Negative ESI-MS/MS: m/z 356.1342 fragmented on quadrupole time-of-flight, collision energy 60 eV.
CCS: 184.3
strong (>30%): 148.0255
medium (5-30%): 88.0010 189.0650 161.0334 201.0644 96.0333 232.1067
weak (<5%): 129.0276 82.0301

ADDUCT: [M-H]-
FORMULA: C15H18F3N5O2
PRECURSOR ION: C15H17F3N5O2-
RDBE: 8
GROUPS: urea, imidazole, trifluoromethyl
SMILES: Cc1conc1NC(=O)N(C)CC1CCc2nc(C(F)(F)F)cn2C1
